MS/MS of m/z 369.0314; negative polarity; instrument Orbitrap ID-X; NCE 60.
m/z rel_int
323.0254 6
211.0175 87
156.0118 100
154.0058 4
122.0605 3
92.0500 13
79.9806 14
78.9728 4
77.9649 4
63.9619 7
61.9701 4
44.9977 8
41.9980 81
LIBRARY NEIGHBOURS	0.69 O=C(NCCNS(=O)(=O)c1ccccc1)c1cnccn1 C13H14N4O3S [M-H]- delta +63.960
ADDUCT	[M+HCOO]-
CANDIDATE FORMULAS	C14H13ClN2O3S (-1.1 ppm), C9H10F2N4O5S (-2.5 ppm), C13H2F2N8O (+3.8 ppm), C15H14ClO4P (+4.2 ppm); 56 CHNOPSFCl formulas within 5 ppm
FORMULA	C14H13ClN2O3S
SMILES	NS(=O)(=O)c1ccc(CNC(=O)c2ccccc2Cl)cc1
NAME	2-chloro-N-(4-sulfamoylbenzyl)benzamide
